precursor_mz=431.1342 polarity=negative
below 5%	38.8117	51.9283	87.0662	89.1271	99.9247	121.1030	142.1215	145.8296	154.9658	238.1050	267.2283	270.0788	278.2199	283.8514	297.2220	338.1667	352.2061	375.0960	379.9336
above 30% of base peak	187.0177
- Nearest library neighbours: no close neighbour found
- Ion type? [M-H]-
- Neutral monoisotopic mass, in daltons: 432.1432
- Assigned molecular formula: C21H22F2N4O2S
- Formula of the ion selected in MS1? C21H21F2N4O2S-
- Putative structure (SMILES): Cc1ccc(C(=O)N2CCC(NC(=O)c3cc4c(C(F)F)nn(C)c4s3)CC2)cc1
- Which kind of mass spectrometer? Bruker timsTOF Pro 2
- Which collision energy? 20/40/60 eV combined
- Collision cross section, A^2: 220.9
